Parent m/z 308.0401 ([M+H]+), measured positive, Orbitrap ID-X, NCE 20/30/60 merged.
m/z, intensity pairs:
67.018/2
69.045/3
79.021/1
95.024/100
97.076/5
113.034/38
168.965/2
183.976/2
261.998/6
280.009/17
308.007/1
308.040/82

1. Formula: C13H14BrN3O
2. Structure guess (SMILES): CCn1nccc1C(=O)Nc1ccc(Br)c(C)c1
3. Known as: N-(4-bromo-3-methylphenyl)-1-ethyl-1H-pyrazole-5-carboxamide
